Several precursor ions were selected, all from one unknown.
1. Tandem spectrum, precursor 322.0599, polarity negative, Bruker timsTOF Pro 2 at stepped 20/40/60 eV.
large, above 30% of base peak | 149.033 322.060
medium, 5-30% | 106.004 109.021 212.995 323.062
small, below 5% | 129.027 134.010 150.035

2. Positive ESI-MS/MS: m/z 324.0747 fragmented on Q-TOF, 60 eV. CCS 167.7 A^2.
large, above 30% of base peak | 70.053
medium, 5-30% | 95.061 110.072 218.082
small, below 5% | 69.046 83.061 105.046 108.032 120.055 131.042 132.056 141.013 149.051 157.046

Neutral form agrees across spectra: 323.0672 from 322.0599 as [M-H]-, 323.0674 from 324.0747 as [M+H]+.
Q: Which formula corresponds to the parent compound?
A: C10H12F3N5O2S
Q: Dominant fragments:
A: from the [M+H]+ precursor, 110.072 C5H8N3+, 83.061 C4H7N2+
Q: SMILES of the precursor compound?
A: Cc1n[nH]c(C)c1NS(=O)(=O)c1cn(C)nc1C(F)(F)F
